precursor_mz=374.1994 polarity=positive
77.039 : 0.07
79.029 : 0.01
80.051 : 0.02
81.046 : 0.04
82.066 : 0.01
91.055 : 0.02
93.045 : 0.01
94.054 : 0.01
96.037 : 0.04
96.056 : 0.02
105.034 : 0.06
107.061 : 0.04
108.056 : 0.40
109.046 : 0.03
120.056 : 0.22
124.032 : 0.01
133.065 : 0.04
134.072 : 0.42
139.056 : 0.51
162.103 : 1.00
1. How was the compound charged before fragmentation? [M+H]+
2. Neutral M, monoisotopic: 373.1914
3. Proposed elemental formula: C19H24FN5O2
4. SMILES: COc1ccc(CNC(=O)N(C)C2CCCN(c3cccnn3)C2)cc1F
5. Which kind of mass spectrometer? Bruker timsTOF Pro 2
6. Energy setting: 60 eV
7. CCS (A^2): 191.4
